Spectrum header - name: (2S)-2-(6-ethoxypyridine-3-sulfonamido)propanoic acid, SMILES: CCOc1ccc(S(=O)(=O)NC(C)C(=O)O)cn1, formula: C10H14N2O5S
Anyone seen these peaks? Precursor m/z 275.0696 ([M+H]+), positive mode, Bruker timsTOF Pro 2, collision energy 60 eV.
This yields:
mass  Relative intensity (%)
76.018  4
77.026  21
78.033  4
94.029  2
95.037  100
CCS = 158.6
